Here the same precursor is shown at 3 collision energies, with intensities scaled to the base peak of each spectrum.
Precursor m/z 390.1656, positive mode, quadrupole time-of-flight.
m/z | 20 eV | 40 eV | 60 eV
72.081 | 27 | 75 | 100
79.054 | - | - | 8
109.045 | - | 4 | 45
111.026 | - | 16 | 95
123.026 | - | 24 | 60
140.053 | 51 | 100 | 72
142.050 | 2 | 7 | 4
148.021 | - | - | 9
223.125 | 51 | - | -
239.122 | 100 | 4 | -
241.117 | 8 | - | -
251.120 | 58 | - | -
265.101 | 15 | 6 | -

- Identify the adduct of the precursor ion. [M+H]+
- Write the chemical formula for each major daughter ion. 265.101 C13H17N2O2S+, 251.120 C13H16FN2O2+, 223.125 C12H16FN2O+, 140.053 C7H10NS+, 123.026 C7H7S+, 111.026 C6H7S+, 109.045 C7H6F+, 72.081 C4H10N+
- Which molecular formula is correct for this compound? C20H24FN3O2S
- 2D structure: CCCC(NC(=O)NCc1ccc(F)cc1)C(=O)N1CCc2sccc2C1
- Proper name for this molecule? 1-[(4-fluorophenyl)methyl]-3-(1-oxo-1-{4H,5H,6H,7H-thieno[3,2-c]pyridin-5-yl}pentan-2-yl)urea
